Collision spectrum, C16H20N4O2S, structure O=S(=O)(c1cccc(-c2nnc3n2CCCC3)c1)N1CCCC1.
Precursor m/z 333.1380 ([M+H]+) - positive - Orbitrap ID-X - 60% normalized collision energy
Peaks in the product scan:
strong, >30%: [199.1102 [C12H13N3+]]
medium, 5-30%: [70.0649 [C4H8N+] / 171.0790 [C10H9N3+] / 198.1023 [C12H12N3+] / 231.1003]
weak, <5%: [104.0492 / 200.1181 [C12H14N3+] / 216.1131]
